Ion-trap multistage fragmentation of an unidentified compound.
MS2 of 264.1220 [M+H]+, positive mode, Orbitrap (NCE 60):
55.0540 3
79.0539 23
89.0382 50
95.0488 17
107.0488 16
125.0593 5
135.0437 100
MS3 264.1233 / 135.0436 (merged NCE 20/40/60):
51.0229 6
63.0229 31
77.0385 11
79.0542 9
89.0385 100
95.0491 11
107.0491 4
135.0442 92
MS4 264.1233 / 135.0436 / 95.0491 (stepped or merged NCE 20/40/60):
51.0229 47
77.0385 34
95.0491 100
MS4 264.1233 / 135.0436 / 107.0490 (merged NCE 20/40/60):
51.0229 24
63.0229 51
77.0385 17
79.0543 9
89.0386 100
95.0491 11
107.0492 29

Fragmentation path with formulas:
C14H18NO4+, minus C6H11NO2 gives C8H7O2+, minus C2O gives C6H7O+
C14H18NO4+, minus C6H11NO2 gives C8H7O2+, minus CO gives C7H7O+
Which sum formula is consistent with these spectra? C14H17NO4
Elucidated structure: O=C(NCC1(C(=O)O)CCC1)c1ccc(CO)cc1
